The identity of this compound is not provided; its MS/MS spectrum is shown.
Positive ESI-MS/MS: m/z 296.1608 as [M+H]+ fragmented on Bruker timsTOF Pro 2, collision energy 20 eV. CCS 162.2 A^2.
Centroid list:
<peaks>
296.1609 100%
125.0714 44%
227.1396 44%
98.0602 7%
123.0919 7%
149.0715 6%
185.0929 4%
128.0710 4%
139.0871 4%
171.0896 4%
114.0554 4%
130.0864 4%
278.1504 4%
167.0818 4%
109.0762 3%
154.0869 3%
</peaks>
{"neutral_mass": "295.1532", "precursor_ion": "C14H22N3O4+", "fragments": "149.0715 C8H9N2O+; 139.0871 C7H11N2O+; 130.0864 C6H12NO2+; 128.0710 C6H10NO2+; 125.0714 C6H9N2O+; 123.0919 C7H11N2+; 114.0554 C5H8NO2+; 98.0602 C5H8NO+", "formula": "C14H21N3O4", "rdbe": "6", "groups": "carboxylic acid, amide, pyrrolidine, pyrazole", "smiles": "Cc1nn(C)c(C)c1OCC(=O)N1CCCC1CC(=O)O"}
